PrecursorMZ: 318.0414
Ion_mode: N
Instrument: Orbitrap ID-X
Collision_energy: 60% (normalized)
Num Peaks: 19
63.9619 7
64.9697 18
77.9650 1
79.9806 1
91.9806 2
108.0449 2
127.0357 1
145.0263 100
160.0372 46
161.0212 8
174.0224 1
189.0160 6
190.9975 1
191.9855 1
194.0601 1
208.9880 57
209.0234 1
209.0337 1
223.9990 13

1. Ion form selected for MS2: [M-H]-
2. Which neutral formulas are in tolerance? C13H12F3NO3S (-1.0 ppm), C18H9NO5 (+1.9 ppm), C16H11F2NO2S (+2.6 ppm), C13H10ClF4N3 (-4.0 ppm); 32 CHNOPSFCl formulas within 5 ppm
3. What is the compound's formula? C13H12F3NO3S
4. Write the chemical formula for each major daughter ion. 64.9697 HO2S-; 63.9619 O2S-
5. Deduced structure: S(=O)(=O)(NCCc1ccoc1)c1cccc(C(F)(F)F)c1
